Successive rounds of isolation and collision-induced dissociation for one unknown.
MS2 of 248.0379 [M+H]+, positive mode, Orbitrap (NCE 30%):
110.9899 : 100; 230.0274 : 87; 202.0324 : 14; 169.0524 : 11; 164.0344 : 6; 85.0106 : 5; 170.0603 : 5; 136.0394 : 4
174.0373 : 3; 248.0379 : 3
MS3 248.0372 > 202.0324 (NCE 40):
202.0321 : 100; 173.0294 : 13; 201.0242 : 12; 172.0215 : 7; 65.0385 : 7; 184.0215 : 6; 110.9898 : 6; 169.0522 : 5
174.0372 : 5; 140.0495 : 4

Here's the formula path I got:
C12H10NO3S+ -(CH2O2)-> C11H8NOS+
Which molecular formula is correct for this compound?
C12H9NO3S
Structure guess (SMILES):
OC(=O)c1cccc(NC(=O)c2cccs2)c1
